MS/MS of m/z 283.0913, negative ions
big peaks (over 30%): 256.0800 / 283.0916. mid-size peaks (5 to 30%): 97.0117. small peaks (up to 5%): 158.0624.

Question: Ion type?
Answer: [M-H]-
Question: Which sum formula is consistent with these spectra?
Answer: C16H16N2OS
Question: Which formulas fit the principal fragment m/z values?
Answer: 256.0800 C15H14NOS-; 97.0117 C5H5S-
Question: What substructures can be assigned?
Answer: amide; nitrile; benzene ring; thiophene
Question: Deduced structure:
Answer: Cc1ccc(C(=O)Nc2ccc(C(C)(C)C#N)cc2)s1
Question: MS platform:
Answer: Bruker timsTOF Pro 2
Question: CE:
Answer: 20 eV
Question: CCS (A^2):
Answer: 175.7
